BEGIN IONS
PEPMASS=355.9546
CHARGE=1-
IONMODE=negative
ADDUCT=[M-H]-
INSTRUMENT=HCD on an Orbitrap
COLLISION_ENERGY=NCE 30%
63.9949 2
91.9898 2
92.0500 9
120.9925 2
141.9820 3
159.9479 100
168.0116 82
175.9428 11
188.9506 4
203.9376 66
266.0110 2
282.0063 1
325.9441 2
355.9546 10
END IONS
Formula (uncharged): C14H9Cl2NO4S. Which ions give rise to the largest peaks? 188.9506 C7H3Cl2O2-, 168.0116 C7H6NO2S-, 92.0500 C6H6N-. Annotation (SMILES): C(=O)(c1cc(Cl)c(O)c(Cl)c1)N1CS(=O)(=O)c2ccccc21. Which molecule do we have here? Dotinurad.
